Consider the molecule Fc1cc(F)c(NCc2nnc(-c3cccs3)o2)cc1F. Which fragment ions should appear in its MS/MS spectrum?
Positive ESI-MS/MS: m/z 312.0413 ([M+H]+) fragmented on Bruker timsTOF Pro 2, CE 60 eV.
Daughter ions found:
[110.990, 100]; [160.037, 51] C7H5F3N+; [113.020, 50] C6H3F2+; [132.018, 25]; [120.025, 20] C7H3FN+; [110.006, 11]; [100.018, 10]; [140.031, 10] C7H4F2N+; [82.995, 8] C4H3S+; [141.026, 6]; [133.026, 6] C6H4F3+; [112.986, 6]; [153.012, 4] C6H5N2OS+; [148.031, 4]; [98.006, 3]; [109.011, 3]; [114.015, 2]
Ion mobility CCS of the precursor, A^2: 165.6
